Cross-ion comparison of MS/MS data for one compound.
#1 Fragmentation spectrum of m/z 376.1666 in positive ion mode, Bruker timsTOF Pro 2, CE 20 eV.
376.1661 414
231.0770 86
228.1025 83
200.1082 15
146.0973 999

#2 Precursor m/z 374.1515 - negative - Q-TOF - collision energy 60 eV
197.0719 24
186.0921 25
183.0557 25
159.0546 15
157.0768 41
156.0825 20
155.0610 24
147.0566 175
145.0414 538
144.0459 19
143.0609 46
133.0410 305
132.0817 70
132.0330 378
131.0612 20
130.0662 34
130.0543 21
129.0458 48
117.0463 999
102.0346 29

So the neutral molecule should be 375.1593 from 376.1666 as [M+H]+; 375.1588 from 374.1515 as [M-H]-.
Suggest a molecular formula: C22H21N3O3
Fragment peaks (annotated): from the [M+H]+ precursor, 231.0770 C12H11N2O3+, 228.1025 C14H14NO2+, 146.0973 C10H12N+
Connectivity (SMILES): O=C1CN(C(=O)C2CC(=O)N(c3ccc4c(c3)CCC4)C2)c2ccccc2N1
